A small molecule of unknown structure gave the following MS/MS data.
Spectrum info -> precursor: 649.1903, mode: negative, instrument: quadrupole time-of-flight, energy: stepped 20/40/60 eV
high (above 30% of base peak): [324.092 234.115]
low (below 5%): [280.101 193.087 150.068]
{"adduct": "[2M-H]-", "neutral_mass": "325.0984", "precursor_ion": "C30H37N2O10S2-", "fragments": "324.092 C15H18NO5S-; 280.101 C14H18NO3S-; 234.115 C13H16NO3-", "formula": "C15H19NO5S", "rdbe": "7", "groups": "carboxylic acid; amide; methoxy; thioether; benzene ring", "smiles": "C(=O)(O)C1(NC(=O)c2ccc(OC)c(OCC)c2)CCSC1", "name": "3-(3-ethoxy-4-methoxybenzamido)thiolane-3-carboxylic acid"}
